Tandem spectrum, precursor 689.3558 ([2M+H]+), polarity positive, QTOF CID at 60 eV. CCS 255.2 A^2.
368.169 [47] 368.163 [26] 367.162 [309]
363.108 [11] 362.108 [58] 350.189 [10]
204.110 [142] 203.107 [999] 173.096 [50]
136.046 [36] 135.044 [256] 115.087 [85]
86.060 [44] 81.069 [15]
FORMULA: C19H24N2O4
FRAGMENTS: 203.107 C13H15O2+; 173.096 C12H13O+; 135.044 C8H7O2+; 115.087 C5H11N2O+; 86.060 C4H8NO+
SMILES: O=C1CCN(C(=O)C2(c3ccc4c(c3)OCO4)CCCCC2)CCN1
